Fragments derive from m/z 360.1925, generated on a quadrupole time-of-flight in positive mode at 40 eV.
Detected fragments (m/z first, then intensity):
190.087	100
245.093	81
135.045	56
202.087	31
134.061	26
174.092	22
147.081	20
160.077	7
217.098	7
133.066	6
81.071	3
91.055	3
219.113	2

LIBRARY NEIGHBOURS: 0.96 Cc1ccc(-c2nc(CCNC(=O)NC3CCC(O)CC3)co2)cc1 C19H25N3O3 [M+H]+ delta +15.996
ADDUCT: [M+H]+
FORMULA: C19H25N3O4
FRAGMENTS: 245.093 C13H13N2O3+, 217.098 C12H13N2O2+, 202.087 C12H12NO2+, 190.087 C11H12NO2+, 174.092 C11H12NO+, 160.077 C10H10NO+, 134.061 C8H8NO+
SMILES: COc1ccc(-c2nc(CCNC(=O)NC3CCC(O)CC3)co2)cc1
NAME: 1-(4-hydroxycyclohexyl)-3-{2-[2-(4-methoxyphenyl)-1,3-oxazol-4-yl]ethyl}urea
